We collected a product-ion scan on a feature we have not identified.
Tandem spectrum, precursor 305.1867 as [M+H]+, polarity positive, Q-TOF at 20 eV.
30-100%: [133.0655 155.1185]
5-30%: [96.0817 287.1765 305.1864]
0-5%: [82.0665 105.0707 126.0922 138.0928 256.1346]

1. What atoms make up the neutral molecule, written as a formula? C17H24N2O3
2. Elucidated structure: CNC(=O)CC1(O)CCCN(C(=O)c2cc(C)ccc2C)C1
3. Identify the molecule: 2-[1-(2,5-dimethylbenzoyl)-3-hydroxypiperidin-3-yl]-N-methylacetamide
